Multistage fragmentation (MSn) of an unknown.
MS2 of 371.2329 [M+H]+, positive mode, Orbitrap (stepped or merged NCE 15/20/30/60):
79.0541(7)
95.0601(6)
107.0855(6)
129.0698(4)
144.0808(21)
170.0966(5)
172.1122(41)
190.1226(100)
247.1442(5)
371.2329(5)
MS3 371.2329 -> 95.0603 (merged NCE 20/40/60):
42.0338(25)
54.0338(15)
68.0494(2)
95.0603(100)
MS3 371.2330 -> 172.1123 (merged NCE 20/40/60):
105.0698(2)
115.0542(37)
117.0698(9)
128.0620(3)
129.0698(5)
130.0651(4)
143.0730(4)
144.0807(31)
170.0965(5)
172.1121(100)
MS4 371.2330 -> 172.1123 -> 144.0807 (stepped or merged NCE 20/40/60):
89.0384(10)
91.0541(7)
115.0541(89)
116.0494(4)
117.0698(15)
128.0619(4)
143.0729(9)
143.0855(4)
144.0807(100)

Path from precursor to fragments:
C22H31N2O3+ -(C17H24O3)-> C5H7N2+
C22H31N2O3+ -(C10H17NO3)-> C12H14N+ -(C2H4)-> C10H10N+
{"formula": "C22H30N2O3", "smiles": "O=C(CCC1CCCC1)NCC(=O)N1CCCC2(C1)OCc1ccccc12"}
